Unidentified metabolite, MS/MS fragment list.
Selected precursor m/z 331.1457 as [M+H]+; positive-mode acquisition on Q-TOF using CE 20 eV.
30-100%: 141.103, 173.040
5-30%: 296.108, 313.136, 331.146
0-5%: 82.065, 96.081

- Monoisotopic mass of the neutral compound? 330.1380
- Interpret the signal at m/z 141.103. C7H13N2O+
- Observed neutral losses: H2O (water) to 313.136
- Give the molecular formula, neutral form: C18H19FN2O3
- Can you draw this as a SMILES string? NC(=O)CC1(O)CCCN(C(=O)c2ccc(F)c3ccccc23)C1
